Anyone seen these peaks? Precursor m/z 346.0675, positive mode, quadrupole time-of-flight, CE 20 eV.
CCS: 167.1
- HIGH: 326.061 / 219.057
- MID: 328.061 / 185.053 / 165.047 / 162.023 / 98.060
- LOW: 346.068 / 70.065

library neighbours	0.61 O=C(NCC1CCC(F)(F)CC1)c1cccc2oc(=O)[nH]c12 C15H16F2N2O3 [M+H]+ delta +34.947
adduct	[M+H]+
formula	C13H13F2N3O4S
smiles	CN1CCC(c2nc(-c3ccccc3OC(F)F)no2)S1(=O)=O
